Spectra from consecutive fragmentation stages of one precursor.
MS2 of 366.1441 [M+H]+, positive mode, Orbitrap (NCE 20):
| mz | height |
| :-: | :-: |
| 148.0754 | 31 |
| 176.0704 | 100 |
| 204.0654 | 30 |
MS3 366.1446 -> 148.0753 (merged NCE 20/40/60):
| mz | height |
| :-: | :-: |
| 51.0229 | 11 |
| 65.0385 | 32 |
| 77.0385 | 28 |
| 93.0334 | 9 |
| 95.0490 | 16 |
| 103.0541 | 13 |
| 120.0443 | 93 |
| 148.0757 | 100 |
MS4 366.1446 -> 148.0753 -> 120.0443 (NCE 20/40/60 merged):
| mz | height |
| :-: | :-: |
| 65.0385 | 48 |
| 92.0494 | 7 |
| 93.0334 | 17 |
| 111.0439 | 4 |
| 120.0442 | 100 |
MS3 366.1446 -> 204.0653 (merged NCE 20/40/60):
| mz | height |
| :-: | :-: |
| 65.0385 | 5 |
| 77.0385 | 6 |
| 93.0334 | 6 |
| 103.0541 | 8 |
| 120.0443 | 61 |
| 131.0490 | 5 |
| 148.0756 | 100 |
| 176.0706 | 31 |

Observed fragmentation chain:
C20H20N3O4+ -(C11H10N2O3)-> C9H10NO+ -(C2H4)-> C7H6NO+
Q: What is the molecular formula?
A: C20H19N3O4
Q: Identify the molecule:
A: 4-{[3-(2-ETHOXYPHENYL)-1,2,4-OXADIAZOL-5-YL]METHYL}-2-METHYL-3,4-DIHYDRO-2H-1,4-BENZOXAZIN-3-ONE
Q: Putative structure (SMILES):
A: CCOc1ccccc1-c1noc(CN2C(=O)C(C)Oc3ccccc32)n1
